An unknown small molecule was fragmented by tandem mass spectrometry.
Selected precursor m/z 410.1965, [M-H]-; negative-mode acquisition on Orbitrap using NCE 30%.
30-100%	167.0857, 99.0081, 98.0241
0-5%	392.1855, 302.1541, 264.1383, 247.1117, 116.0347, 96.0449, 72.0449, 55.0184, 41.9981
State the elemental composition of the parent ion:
C24H28NO5-
Which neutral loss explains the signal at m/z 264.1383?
C6H10O4
Determine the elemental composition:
C24H29NO5
Compound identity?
Sacubitril
Any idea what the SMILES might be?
OC(=O)CCC(=O)NC(Cc1ccc(-c2ccccc2)cc1)CC(C)C(=O)OCC
